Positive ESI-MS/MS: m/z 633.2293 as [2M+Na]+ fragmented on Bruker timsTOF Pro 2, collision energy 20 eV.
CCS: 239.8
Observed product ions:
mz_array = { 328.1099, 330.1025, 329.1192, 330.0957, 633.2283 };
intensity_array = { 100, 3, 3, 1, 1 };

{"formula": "C15H19N3O2S", "rdbe": "8"}
